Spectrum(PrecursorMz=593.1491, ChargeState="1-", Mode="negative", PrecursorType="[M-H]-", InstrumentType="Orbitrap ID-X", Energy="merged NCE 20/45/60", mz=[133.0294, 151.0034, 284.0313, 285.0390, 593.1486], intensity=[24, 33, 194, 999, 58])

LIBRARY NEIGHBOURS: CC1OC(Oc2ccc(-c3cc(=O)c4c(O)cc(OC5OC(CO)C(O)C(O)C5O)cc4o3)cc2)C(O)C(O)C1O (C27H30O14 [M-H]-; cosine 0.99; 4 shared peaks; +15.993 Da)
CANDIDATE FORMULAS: C15H34Cl2F2N8O8S (-0.3 ppm), C23H31F5O10S (+1.0 ppm), C38H24F2N2OS (-2.3 ppm), C18H33Cl2F5N6O4S (-2.9 ppm), C27H30O15 (-3.5 ppm); 446 CHNOPSFCl formulas within 5 ppm
FORMULA: C27H30O15
FRAGMENTS: 285.0390 C15H9O6-, 284.0313 C15H8O6-, 151.0034 C7H3O4-
DIAGNOSTIC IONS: 151.0034 = flavonoid A-ring RDA ion (1,3A-)
NP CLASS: Shikimates and Phenylpropanoids / Flavonoids / Flavones
SMILES: CC1OC(OCC2OC(Oc3cc(O)c4c(=O)cc(-c5ccc(O)c(O)c5)oc4c3)C(O)C(O)C2O)C(O)C(O)C1O
NAME: Luteolin 7-rutinoside
REPORTED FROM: Mentha x piperita, Cynara cardunculus, Trachycarpus wagnerianus, Trachycarpus fortunei and 6 more
